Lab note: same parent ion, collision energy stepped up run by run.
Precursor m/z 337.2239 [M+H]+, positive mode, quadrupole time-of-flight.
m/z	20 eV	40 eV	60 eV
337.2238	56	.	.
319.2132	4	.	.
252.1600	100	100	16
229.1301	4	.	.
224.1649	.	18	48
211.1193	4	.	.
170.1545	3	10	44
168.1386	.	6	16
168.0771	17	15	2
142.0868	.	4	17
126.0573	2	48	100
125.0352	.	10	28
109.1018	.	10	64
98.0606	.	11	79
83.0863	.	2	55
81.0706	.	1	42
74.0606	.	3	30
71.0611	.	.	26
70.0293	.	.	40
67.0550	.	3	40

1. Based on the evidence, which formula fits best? C17H28N4O3
2. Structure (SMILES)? C1CCC(C2CN(C(=O)CCc3nc(N(C)C)no3)CCO2)CC1
